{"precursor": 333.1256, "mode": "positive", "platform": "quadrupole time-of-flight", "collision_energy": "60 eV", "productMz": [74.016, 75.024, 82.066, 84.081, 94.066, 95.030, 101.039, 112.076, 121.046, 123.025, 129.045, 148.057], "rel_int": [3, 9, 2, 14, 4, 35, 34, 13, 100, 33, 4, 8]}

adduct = [M+H]+
formula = C17H17FN2O4
name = 1-{2-[2-(4-fluorophenyl)-1,3-oxazol-4-yl]acetyl}piperidine-4-carboxylic acid
smiles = O=C(O)C1CCN(C(=O)Cc2coc(-c3ccc(F)cc3)n2)CC1
